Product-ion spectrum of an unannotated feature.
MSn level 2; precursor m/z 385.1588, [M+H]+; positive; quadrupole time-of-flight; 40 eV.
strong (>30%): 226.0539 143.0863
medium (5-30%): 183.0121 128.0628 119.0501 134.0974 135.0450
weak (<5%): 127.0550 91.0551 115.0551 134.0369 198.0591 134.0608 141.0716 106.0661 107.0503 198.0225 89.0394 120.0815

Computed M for [M+H]+: 385.1588 - 1.0073 = 384.1515
Of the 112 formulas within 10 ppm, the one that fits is C21H24N2O3S (+2.0 ppm, RDBE 11).
Candidate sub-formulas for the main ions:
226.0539 C10H12NO3S+, loss of C11H13N
183.0121 C8H7O3S+, loss of C13H18N2
143.0863 C11H11+, loss of C10H14N2O3S
128.0628 C10H8+, loss of C11H17N2O3S
119.0501 C8H7O+, loss of C13H18N2O2S
The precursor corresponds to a C21H24N2O3S species with structure c1(S(=O)(=O)NCC)ccc(C)c(C(=O)N2CC3CCC2c2ccccc23)c1.
